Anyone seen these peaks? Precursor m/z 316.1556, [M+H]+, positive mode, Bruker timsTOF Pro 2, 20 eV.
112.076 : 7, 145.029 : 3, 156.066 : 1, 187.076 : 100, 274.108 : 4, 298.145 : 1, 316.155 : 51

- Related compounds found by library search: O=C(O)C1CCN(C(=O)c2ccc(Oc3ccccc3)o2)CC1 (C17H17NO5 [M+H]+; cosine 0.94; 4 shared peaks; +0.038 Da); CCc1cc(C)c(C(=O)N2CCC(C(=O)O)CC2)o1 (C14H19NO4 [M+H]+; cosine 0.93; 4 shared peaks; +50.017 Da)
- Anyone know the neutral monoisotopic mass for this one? 315.1471
- Formulas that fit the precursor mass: C8H22FN7O3S (-1.8 ppm), C18H21NO4 (+4.0 ppm), C16H23F2NOS (+4.7 ppm), C13H27F2NOS2 (-6.0 ppm); 34 CHNOPSFCl formulas within 10 ppm
- what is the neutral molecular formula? C18H21NO4
- Functional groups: carboxylic acid; amide; benzene ring; piperidine; furan
- Connectivity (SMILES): CC(C)c1ccc2occ(C(=O)N3CCC(C(=O)O)CC3)c2c1
